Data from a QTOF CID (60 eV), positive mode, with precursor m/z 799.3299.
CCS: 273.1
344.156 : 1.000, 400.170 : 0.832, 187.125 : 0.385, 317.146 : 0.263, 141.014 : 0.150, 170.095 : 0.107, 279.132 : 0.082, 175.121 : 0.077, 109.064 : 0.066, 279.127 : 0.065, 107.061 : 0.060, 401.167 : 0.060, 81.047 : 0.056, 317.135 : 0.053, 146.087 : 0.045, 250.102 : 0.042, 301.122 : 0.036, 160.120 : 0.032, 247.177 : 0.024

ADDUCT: [2M+H]+
FORMULA: C19H19F2N7O
PRECURSOR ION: C38H39F4N14O2+
FRAGMENTS: 141.014 C7H3F2O+; 109.064 C7H9O+
SMILES: O=C(NCC12CCCC1CN(c1ccc3nnnn3n1)C2)c1c(F)cccc1F
